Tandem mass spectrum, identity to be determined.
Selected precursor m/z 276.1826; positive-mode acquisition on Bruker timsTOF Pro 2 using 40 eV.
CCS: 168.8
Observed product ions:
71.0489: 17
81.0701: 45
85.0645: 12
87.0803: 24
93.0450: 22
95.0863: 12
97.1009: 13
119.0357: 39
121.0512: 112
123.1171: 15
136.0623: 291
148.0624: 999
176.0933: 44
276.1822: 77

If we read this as [M+H]+, the neutral should be 276.1826 - 1.0073 = 275.1753 Da.
Formula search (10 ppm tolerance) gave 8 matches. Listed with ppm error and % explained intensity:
C11H22FN5O2 -1.6 ppm, 69%
C14H21N5O +2.6 ppm, 100%
C12H26N3O2P -3.4 ppm, 99%
C13H26ClN3O -4.1 ppm, 99%
C13H25NO5 +7.5 ppm, 99%
Most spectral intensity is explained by C14H21N5O; it sits at +2.6 ppm with RDBE 7.
The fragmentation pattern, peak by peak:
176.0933 C8H10N5+, loss of C6H12O
148.0624 C6H6N5+, loss of C8H16O
136.0623 C5H6N5+, loss of C9H16O
121.0512 C5H5N4+, loss of C9H17NO
119.0357 C5H3N4+, loss of C9H19NO
81.0701 C6H9+, loss of C8H13N5O
Substructure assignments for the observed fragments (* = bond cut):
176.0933 *CC(*)CNc1ncnc2[nH]ncc12
148.0624 *CNc1ncnc2[nH]ncc12
136.0623 *Nc1ncnc2[nH]ncc12
121.0512 *c1ncnc2[nH]ncc12
Final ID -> CC(C)(C)C1OCCC1CNc1ncnc2[nH]ncc12 | C14H21N5O
Stereochemical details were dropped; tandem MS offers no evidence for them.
